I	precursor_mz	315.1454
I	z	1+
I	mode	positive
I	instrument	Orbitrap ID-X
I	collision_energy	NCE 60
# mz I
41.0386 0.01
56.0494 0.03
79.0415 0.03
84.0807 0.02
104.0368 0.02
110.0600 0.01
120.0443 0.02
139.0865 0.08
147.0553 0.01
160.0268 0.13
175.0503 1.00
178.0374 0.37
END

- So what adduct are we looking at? [M+H]+
- MONOISOTOPIC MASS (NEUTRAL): 314.1379
- Give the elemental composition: C16H18N4O3
- Propose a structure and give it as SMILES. COc1cccn2ncc(C(=O)N3CCN(C4CC4)C(=O)C3)c12
